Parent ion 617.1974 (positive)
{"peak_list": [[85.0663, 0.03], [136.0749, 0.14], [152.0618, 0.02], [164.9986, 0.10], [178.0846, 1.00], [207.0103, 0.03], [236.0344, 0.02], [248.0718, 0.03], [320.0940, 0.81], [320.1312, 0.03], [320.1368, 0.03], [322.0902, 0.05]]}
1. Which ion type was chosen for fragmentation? [2M+Na]+
2. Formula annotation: C14H19NO4S
3. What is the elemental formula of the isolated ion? C28H38N2NaO8S2+
4. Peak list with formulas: 248.0718 C11H15NNaO2S+, 178.0846 C8H13NNaO2+, 136.0749 C8H10NO+
5. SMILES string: Cc1ccc(C(=O)N(CCC(=O)O)CC2CCCO2)s1
6. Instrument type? Bruker timsTOF Pro 2
7. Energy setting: 60 eV
8. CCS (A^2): 239.7
